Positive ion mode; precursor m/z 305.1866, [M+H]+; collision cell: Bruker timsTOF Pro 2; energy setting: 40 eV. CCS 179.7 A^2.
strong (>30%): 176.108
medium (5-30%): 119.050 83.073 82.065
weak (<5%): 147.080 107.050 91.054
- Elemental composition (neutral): C17H24N2O3
- Any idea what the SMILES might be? O=C(CN1CCC(Oc2ccccc2)C1)NCC1CCCO1
